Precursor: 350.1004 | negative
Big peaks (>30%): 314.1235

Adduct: [M+Cl]-
Candidate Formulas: C13H16F3N5O (+1.0 ppm), C11H21N7S2 (+3.2 ppm), C11H21F3N3O2P (-4.3 ppm), C12H21ClF3N3O (-4.8 ppm); 18 CHNOPSFCl formulas within 5 ppm
Formula: C13H16F3N5O
Fragments: 314.1235 C13H15F3N5O-
Neutral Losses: ClH (hydrogen chloride) to 314.1235
Groups: amide, pyrazole, trifluoromethyl
Smiles: O=C(Cn1ccc(C(F)(F)F)n1)Nc1ccnn1CCCC
Instrument: Orbitrap ID-X
Collision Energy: NCE 15
